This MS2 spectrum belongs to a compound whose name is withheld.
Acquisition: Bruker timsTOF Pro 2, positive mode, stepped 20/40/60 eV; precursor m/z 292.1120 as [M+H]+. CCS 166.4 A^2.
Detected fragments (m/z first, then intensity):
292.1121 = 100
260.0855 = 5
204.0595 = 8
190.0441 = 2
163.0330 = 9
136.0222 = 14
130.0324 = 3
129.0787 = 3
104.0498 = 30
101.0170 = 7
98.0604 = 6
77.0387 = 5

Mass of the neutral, [M+H]+ basis: 292.1120 - 1.0073 = 291.1047 Da
Against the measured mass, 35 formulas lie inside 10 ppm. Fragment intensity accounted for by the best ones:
C11H18FN3O3S -1.9 ppm, 74%
C14H17N3O2S +2.0 ppm, 100%
C12H22NO3PS -3.7 ppm, 66%
C11H15F2N3O4 +5.7 ppm, 64%
The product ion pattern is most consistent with C14H17N3O2S (mass error +2.0 ppm, RDBE 8).
Main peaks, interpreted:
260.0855 C13H14N3OS+, loss of methanol (CH4O)
204.0595 C10H10N3S+, loss of C4H8O2
163.0330 C8H7N2S+, loss of C6H11NO2
98.0604 C5H8NO+, loss of C9H10N2OS
77.0387 C6H5+, loss of C8H13N3O2S; phenyl
Substructure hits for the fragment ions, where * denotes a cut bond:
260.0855 *CC1CN(c2nc(-c3ccccc3)ns2)CCO1
163.0330 *c1nc(-c2ccccc2)ns1
98.0604 *CC1CN(*)CCO1
77.0387 *c1ccccc1
We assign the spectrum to 2-(methoxymethyl)-4-(3-phenyl-1,2,4-thiadiazol-5-yl)morpholine, formula C14H17N3O2S, SMILES COCC1CN(c2nc(-c3ccccc3)ns2)CCO1.
